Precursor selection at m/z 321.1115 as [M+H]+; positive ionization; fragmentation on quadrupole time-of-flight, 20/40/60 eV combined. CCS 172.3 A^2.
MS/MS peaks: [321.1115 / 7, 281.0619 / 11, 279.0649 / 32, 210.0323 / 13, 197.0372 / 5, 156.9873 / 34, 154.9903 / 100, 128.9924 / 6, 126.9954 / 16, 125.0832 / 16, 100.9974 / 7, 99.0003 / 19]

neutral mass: 320.1040
precursor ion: C15H18ClN4O2+
fragments: 279.0649 C12H12ClN4O2+, 154.9903 C7H4ClO2+, 99.0003 C5H4Cl+
neutral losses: C3H6 (propene) to 279.0649
formula: C15H17ClN4O2
rdbe: 9
groups: amide, benzene ring, aryl chloride
smiles: O(c1ccc(Cl)cc1C(=O)N1CC(n2ccnn2)C1)C(C)C
